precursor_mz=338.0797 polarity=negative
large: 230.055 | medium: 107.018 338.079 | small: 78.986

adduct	[M-H]-
candidate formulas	C12H16F3N3O3S (+1.6 ppm), C15H18FN3OS2 (-1.6 ppm), C9H15ClFN7O4 (+3.4 ppm), C9H16Cl2FN9 (-5.9 ppm), C9H20F3N3O3S2 (-8.4 ppm); 86 CHNOPSFCl formulas within 10 ppm
formula	C12H16F3N3O3S
groups	amide, sulfone, pyridine, trifluoromethyl
smiles	CC(C(=O)NCCNc1ccc(C(F)(F)F)cn1)S(C)(=O)=O
instrument	Bruker timsTOF Pro 2
collision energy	20 eV
ccs	172.9
